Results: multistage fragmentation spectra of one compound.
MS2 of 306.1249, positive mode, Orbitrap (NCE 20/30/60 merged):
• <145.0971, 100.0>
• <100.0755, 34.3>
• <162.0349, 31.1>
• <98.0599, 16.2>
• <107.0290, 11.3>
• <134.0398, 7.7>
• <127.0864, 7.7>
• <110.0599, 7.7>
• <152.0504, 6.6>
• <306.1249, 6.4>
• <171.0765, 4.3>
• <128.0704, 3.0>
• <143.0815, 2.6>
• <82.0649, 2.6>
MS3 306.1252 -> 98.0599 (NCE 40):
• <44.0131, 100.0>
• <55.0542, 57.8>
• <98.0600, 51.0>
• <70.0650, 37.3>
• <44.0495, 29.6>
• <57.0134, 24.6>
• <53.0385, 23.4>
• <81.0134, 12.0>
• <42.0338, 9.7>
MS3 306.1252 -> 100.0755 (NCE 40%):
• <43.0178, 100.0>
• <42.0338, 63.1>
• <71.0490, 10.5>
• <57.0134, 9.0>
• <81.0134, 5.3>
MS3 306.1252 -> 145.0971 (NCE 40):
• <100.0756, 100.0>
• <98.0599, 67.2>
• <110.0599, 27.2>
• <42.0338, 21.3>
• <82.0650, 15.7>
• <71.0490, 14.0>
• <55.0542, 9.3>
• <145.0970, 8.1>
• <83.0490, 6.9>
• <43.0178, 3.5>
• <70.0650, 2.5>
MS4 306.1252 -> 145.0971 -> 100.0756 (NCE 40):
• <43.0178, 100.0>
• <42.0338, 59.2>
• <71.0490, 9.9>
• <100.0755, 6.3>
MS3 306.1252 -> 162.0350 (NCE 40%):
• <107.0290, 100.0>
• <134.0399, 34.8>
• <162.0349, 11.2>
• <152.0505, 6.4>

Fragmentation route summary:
C15H17FN3O3+ -(C10H9FN2O2)-> C5H8NO+
C15H17FN3O3+ -(C10H7FN2O2)-> C5H10NO+
C15H17FN3O3+ -(C9H4FNO)-> C6H13N2O2+ -(CH3NO)-> C5H10NO+
C15H17FN3O3+ -(C6H12N2O2)-> C9H5FNO+
Ionized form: [M+H]+
Molecular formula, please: C15H16FN3O3
Q: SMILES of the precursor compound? O=C(N)C1(O)CCN(C(=O)c2cc3c(F)cccc3[nH]2)CC1
